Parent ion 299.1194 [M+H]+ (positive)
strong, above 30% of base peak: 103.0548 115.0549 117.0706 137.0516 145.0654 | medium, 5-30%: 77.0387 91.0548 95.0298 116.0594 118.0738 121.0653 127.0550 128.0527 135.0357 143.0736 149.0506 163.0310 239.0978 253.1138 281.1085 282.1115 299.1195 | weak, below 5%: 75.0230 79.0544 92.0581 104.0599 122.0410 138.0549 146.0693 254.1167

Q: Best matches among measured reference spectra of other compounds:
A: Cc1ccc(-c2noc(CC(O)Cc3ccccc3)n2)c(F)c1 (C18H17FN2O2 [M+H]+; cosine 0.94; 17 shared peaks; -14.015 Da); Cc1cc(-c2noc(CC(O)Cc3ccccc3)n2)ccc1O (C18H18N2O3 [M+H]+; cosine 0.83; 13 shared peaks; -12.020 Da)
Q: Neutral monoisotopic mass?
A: 298.1118
Q: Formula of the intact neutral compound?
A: C17H15FN2O2
Q: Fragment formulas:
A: 281.1085 C17H14FN2O+; 253.1138 C16H14FN2+; 163.0310 C8H4FN2O+; 149.0506 C8H6FN2+; 137.0516 C7H6FN2+; 121.0653 C8H9O+; 95.0298 C6H4F+; 77.0387 C6H5+
Q: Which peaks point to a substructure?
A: 77.0387 = phenyl
Q: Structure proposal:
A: OC(Cc1ccccc1)Cc1nc(-c2ccc(F)cc2)no1
Q: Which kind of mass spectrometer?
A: Bruker timsTOF Pro 2
Q: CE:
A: stepped 20/40/60 eV
Q: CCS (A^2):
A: 163.0
